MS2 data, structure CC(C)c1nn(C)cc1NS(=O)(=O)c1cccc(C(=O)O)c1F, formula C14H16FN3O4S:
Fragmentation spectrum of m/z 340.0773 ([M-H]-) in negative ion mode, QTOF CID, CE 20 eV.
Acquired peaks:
big peaks (over 30%): m/z 205.0074 / 276.0811 [C13H14N3O2S-]
mid-size peaks (5 to 30%): m/z 249.0701
